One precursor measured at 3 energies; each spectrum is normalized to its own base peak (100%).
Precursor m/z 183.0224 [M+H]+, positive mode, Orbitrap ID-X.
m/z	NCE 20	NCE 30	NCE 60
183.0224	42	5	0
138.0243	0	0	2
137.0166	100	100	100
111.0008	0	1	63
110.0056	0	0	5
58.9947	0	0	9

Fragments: 137.0166 C6H5N2S+
Formula: C7H6N2O2S
Smiles: O=C([O-])Cc1c[n+]2ccsc2[nH]1
